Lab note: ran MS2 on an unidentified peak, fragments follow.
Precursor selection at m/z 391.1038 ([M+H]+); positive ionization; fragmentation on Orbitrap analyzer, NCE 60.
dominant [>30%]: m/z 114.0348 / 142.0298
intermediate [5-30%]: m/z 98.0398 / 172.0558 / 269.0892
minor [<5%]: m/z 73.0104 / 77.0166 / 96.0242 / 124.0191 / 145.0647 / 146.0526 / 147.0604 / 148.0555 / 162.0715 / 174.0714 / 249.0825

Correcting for [M+H]+, the parent compound comes out at 391.1038 - 1.0073 = 390.0965 Da.
Accurate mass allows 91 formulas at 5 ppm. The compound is C18H16F2N4O2S (+0.8 ppm, 12 rings plus double bonds).
Which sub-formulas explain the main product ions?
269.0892 C16H11F2N2+, loss of C2H6N2O2S
172.0558 C11H7FN+, loss of C7H10FN3O2S
148.0555 C9H7FN+, loss of C9H10FN3O2S
98.0398 C5H5FN+, loss of C13H12FN3O2S
77.0166 CH5N2S+, loss of C17H12F2N2O2
What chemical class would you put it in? Benzenoids > Benzene and substituted derivatives > Anilides
The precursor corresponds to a C18H16F2N4O2S species with structure NC1=NC2(c3cc(NC(=O)c4ccc(F)cn4)ccc3F)COCC2CS1.
